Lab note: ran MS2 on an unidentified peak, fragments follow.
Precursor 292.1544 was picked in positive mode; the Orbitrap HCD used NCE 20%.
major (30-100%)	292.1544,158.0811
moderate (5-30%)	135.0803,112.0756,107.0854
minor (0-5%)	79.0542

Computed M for [M+H]+: 292.1544 - 1.0073 = 291.1471
Formula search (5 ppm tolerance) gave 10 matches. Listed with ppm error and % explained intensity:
C16H21NO4 +0.2 ppm, 100%
C14H23F2NOS +1.0 ppm, 100%
C10H22N5O3P +3.8 ppm, 100%
Candidate C16H21NO4 preferred (+0.2 ppm, RDBE 7); candidates such as C10H22N5O3P achieve the same coverage only with more heteroatom kinds.
Observed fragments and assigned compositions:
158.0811 C7H12NO3+, loss of C9H10O
135.0803 C9H11O+, loss of C7H11NO3
112.0756 C6H10NO+, loss of C10H12O3
107.0854 C8H11+, loss of C8H11NO4
Cleaved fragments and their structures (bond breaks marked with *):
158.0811 *N1C(C(=O)O)CC2OCCC21
135.0803 *C(=O)C1CC2C=CC1CC2
112.0756 *C1CC2OCCC2N1*
107.0854 *C1CC2C=CC1CC2
Annotation: O=C(O)C1CC2OCCC2N1C(=O)C1CC2C=CC1CC2, C16H21NO4
